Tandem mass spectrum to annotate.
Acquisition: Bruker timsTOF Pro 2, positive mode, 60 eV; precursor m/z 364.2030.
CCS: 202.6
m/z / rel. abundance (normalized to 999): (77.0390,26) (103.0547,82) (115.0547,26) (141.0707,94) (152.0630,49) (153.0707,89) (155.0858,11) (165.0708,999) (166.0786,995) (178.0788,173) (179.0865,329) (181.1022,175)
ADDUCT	[M+H]+
PRECURSOR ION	C22H26N3O2+
FORMULA	C22H25N3O2
GROUPS	amide; benzene ring
SMILES	CC(C)c1nnc(CCC(=O)NC(C)c2ccc(-c3ccccc3)cc2)o1
NAME	N-(1-{[1,1'-biphenyl]-4-yl}ethyl)-3-[5-(propan-2-yl)-1,3,4-oxadiazol-2-yl]propanamide
